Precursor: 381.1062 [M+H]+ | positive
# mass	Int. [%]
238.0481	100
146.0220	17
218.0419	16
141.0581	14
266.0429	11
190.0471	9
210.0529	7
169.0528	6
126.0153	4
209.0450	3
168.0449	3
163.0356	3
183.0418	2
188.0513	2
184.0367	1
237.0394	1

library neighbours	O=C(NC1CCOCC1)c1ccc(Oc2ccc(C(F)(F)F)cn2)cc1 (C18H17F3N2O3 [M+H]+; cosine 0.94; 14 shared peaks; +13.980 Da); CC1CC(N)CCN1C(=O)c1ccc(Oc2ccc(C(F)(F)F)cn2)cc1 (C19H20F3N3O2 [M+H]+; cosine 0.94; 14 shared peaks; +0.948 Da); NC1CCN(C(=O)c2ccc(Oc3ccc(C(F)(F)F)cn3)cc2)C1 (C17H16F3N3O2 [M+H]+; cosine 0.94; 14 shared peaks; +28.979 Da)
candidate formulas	C10H26Cl2N6OS2 (+0.7 ppm), C18H15F3N2O4 (+1.4 ppm), C23H21ClOS (-3.3 ppm), C19H16F4N2S (+5.0 ppm), C14H24Cl2F2O5 (+5.4 ppm); 166 CHNOPSFCl formulas within 10 ppm
formula	C18H15F3N2O4
groups	carboxylic acid, amide, benzene ring, pyridine, pyrrolidine, trifluoromethyl
smiles	O=C(O)C1CCCN1C(=O)c1ccc(Oc2ccc(C(F)(F)F)cn2)cc1
instrument	Bruker timsTOF Pro 2
collision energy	60 eV
ccs	190.7
